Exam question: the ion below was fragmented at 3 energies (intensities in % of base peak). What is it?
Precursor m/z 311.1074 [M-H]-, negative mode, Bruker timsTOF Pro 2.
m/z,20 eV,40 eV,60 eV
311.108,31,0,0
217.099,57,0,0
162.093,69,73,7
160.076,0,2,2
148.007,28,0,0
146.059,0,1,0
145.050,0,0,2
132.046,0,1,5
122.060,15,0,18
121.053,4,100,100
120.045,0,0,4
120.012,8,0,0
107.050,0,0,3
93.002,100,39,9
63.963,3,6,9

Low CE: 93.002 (C2H5O2S-) most intense. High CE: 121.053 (C7H7NO-) most intense.
FRAGMENTS	217.099 C12H13N2O2-; 162.093 C10H12NO-; 148.007 C4H6NO3S-; 121.053 C7H7NO-; 93.002 C2H5O2S-
FORMULA	C14H20N2O4S
SMILES	CCS(=O)(=O)NCC(=O)N1CC(C)Oc2cc(C)ccc21
